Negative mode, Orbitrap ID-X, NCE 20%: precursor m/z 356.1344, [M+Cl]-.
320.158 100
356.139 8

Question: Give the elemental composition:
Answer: C17H21F2N3O
Question: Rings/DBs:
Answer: 8
Question: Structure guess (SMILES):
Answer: CCC(C)c1ccc(NC(=O)Cn2nc(C(F)F)cc2C)cc1
